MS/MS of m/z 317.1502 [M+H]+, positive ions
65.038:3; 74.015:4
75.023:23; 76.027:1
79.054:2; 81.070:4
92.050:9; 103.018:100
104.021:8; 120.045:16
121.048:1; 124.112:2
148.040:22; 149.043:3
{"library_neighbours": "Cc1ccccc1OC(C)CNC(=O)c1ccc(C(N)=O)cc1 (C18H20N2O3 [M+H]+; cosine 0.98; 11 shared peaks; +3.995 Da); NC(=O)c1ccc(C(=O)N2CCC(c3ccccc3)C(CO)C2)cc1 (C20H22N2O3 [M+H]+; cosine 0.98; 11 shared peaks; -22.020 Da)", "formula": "C17H20N2O4", "name": "1-(4-carbamoylbenzoyl)-octahydro-1H-indole-2-carboxylic acid", "smiles": "NC(=O)c1ccc(C(=O)N2C(C(=O)O)CC3CCCCC32)cc1", "instrument": "Bruker timsTOF Pro 2", "collision_energy": "60 eV", "ccs": "176.0"}
